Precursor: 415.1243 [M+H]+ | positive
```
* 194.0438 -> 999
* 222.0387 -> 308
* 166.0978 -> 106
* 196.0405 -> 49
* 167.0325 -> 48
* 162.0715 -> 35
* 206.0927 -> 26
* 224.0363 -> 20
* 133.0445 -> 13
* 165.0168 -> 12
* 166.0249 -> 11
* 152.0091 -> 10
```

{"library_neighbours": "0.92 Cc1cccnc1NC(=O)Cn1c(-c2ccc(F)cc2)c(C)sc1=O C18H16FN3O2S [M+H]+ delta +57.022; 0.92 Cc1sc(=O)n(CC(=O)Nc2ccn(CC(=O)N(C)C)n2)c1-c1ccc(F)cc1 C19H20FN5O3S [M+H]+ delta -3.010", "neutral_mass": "414.1162", "formula": "C20H19FN4O3S", "smiles": "Cc1sc(=O)n(CC(=O)Nc2cc(C(=O)N(C)C)ccn2)c1-c1ccc(F)cc1", "instrument": "Bruker timsTOF Pro 2", "collision_energy": "40 eV", "ccs": "204.4"}
